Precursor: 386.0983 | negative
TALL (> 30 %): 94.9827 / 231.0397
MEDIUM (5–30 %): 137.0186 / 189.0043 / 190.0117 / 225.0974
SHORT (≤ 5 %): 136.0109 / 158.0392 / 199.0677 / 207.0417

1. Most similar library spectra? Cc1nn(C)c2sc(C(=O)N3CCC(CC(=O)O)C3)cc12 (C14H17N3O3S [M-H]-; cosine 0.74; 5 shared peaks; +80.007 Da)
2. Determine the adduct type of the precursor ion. [M-H]-
3. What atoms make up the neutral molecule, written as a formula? C19H18FN3O3S
4. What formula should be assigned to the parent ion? C19H17FN3O3S-
5. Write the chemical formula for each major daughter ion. 231.0397 C12H8FN2S-
6. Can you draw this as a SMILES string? Cc1nn(-c2ccc(F)cc2)c2sc(C(=O)N(C)C3CC(C(=O)O)C3)cc12
7. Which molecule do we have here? (1s,3s)-3-[N-methyl-1-(4-fluorophenyl)-3-methyl-1H-thieno[2,3-c]pyrazole-5-amido]cyclobutane-1-carboxylic acid
8. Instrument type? Bruker timsTOF Pro 2
9. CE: 60 eV
10. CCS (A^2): 202.5
